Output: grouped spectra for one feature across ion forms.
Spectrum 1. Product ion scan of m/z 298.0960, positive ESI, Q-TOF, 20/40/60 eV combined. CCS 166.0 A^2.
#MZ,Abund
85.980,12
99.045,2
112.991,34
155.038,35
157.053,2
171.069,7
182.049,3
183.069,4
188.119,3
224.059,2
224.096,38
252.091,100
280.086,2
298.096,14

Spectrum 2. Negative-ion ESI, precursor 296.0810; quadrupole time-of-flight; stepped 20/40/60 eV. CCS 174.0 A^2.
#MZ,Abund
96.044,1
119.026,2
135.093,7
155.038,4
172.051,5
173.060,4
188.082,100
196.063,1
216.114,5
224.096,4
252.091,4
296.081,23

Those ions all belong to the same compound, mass 297.0887 from 298.0960 as [M+H]+; 297.0883 from 296.0810 as [M-H]-.
Write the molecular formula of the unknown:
C13H16ClN3O3
Q: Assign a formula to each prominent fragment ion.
from the [M-H]- precursor, 252.091 C12H15ClN3O-; 224.096 C11H15ClN3-; 216.114 C12H14N3O-; 188.082 C10H10N3O-; 172.051 C9H6N3O-
Molecular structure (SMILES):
CC(C)c1ncc(Cl)c(C(=O)NC2(C(=O)O)CCC2)n1
